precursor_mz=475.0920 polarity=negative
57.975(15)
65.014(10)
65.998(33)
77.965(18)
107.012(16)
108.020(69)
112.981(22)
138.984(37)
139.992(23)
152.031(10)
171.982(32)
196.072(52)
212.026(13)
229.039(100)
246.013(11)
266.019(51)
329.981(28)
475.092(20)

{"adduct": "[M-H]-", "formula": "C18H22F2N4O5S2", "fragments": "77.965 NO2S-; 57.975 CNS-", "smiles": "CC(Oc1cc(NS(=O)(=O)N2CCC2)nc(SCc2cccc(F)c2F)n1)C(O)CO", "instrument": "Orbitrap ID-X", "collision_energy": "NCE 45"}
